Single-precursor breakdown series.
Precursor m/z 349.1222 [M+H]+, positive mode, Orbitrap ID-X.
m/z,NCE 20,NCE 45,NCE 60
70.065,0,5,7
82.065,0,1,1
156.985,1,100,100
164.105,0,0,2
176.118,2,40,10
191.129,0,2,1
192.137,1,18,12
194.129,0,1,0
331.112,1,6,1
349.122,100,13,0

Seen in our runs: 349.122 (C17H19ClFN4O+) tops the low-energy scan, 156.985 (C7H3ClFO+) tops the high-energy scan.
1. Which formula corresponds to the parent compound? C17H18ClFN4O
2. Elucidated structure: Cc1cc(CNC(=O)c2ccc(F)cc2Cl)nc(N2CCCC2)n1
